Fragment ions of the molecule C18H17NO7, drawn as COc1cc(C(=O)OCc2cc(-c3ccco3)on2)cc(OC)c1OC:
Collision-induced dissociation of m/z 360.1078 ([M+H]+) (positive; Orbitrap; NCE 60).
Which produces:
ABUNDANT, >30%	79.0537, 124.0514, 139.0749, 152.0464, 195.0648
LESS ABUNDANT, 5-30%	81.0330, 81.0694, 95.0486, 96.0565, 109.0643, 122.0357, 185.0807
